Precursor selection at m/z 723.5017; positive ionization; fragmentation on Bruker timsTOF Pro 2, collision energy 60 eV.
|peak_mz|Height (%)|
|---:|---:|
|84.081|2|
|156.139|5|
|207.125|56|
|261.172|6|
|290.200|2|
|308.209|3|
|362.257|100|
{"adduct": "[2M+H]+", "formula": "C19H31N5O2", "diagnostic_ions": "84.081 = tetrahydropyridinium (piperidine type)", "rdbe": "7", "smiles": "CC(C)c1nnc2n1CC(NC(=O)N1CCCC(OC3CCC3)C1)CC2"}
